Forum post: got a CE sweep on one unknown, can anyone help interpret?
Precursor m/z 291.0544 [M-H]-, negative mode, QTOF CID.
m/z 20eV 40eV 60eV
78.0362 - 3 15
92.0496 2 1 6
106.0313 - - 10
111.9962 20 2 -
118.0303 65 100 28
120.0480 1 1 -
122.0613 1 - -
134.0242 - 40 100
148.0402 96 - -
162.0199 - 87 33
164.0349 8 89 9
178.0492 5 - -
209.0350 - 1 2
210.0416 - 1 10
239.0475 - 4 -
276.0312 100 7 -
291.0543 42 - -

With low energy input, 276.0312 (C13H9ClN2O3-) is the prominent product ion; with high energy input, 134.0242 (C7H4NO2-) is.
{"fragments": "276.0312 C13H9ClN2O3-; 164.0349 C8H6NO3-; 162.0199 C8H4NO3-; 148.0402 C8H6NO2-; 134.0242 C7H4NO2-; 118.0303 C7H4NO-; 111.9962 C5H3ClN-; 106.0313 C6H4NO-", "formula": "C14H13ClN2O3", "smiles": "COc1ccc(NC(=O)c2ccncc2Cl)cc1CO"}
